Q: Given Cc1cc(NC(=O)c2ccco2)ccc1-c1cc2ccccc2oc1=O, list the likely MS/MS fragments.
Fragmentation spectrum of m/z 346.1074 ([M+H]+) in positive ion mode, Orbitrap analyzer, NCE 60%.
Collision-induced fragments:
69.0332|0.02 91.0539|0.02 95.0125|1.00 178.0781|0.05 179.0860|0.06 189.0704|0.02 190.0782|0.03 191.0861|0.02 194.0967|0.03 197.0967|0.02 207.0813|0.03 222.0920|0.05 223.0760|0.02 234.0926|0.04 235.0758|0.22 250.0868|0.13
